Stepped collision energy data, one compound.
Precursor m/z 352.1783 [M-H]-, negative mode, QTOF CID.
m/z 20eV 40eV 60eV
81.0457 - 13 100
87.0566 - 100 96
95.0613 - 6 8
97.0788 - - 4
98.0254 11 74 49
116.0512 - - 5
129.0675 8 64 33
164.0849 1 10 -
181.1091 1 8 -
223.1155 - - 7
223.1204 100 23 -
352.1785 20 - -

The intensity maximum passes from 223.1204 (C10H15N4O2-) at low energy to 81.0457 (C4H5N2-) at high energy.
Q: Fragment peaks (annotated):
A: 223.1204 C10H15N4O2-; 164.0849 C8H10N3O-; 129.0675 C5H9N2O2-; 98.0254 C4H4NO2-; 81.0457 C4H5N2-
Q: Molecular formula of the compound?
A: C19H23N5O2
Q: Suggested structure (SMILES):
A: CC(=O)NC(Cc1c[nH]c2ccccc12)C(=O)N(C)Cc1cnn(C)c1
